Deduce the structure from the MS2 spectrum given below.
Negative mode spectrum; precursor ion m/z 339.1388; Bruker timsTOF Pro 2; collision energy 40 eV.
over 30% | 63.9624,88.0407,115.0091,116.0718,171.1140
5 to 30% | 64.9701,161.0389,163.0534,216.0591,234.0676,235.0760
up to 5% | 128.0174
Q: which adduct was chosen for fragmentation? [M-H]-. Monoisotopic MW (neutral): 340.1457. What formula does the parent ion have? C16H23N2O4S-. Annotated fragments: 171.1140 C8H15N2O2-; 116.0718 C5H10NO2-; 88.0407 C3H6NO2-; 64.9701 HO2S-; 63.9624 O2S-. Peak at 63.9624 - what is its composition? O2S-. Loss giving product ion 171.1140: C8H8O2S. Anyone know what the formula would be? C16H24N2O4S. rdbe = 6. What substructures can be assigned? amide; methoxy; sulfonamide; benzene ring; piperidine. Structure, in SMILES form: COCC(=O)N1CCC(NS(=O)(=O)Cc2ccccc2C)CC1.
